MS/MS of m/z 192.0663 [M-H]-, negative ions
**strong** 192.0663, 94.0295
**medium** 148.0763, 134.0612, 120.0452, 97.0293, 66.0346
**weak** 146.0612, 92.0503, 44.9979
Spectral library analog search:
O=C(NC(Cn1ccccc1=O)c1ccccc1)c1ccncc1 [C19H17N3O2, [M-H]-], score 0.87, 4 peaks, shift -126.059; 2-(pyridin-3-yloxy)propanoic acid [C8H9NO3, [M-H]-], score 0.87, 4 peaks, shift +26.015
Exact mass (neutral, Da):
193.0739
Candidate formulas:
C8H13F2NS (-0.5 ppm), C10H11NO3 (-1.6 ppm), C5H12ClN5O (+2.8 ppm)
Assigned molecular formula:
C10H11NO3
Determine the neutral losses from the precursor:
CO2 (carbon dioxide) to 148.0763
Annotated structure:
c1cc(C(=O)O)cc(C2CCCO2)n1
Instrument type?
Orbitrap ID-X
Which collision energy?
NCE 20
